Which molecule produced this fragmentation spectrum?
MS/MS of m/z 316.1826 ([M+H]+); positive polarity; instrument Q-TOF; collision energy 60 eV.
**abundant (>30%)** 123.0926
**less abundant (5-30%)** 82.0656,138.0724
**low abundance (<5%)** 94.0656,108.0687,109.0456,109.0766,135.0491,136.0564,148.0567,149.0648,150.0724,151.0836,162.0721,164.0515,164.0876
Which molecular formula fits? C18H22FN3O
Identify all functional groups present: amide; benzene ring; pyrazole; aryl fluoride
Compound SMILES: Cc1ccc(F)c2c1N(C(=O)Cc1c(C)nn(C)c1C)CCC2
Known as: 1-(5-fluoro-8-methyl-1,2,3,4-tetrahydroquinolin-1-yl)-2-(1,3,5-trimethyl-1H-pyrazol-4-yl)ethan-1-one
